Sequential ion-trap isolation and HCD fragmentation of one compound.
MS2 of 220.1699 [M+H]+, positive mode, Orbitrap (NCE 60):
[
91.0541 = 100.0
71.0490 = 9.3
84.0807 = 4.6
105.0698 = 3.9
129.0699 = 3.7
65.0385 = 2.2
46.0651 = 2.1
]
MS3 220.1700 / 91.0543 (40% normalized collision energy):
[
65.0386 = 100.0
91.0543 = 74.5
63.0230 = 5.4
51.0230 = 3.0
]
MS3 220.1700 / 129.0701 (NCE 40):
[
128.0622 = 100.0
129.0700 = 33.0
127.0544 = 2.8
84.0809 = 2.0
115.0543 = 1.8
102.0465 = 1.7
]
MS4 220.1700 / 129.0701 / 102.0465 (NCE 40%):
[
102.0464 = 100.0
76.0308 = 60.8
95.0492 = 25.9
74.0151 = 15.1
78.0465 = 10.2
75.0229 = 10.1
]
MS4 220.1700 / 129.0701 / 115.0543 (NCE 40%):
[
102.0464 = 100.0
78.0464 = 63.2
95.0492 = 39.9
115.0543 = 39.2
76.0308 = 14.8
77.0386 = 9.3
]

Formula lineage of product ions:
C14H22NO+, minus C7H15NO gives C7H7+
C14H22NO+, minus C4H13NO gives C10H9+, minus C2H3 gives C8H6+
C14H22NO+, minus C4H13NO gives C10H9+, minus CH2 gives C9H7+
FORMULA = C14H21NO
SMILES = CCNC(Cc1ccccc1)C1CCCO1
NAME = Zylofuramine
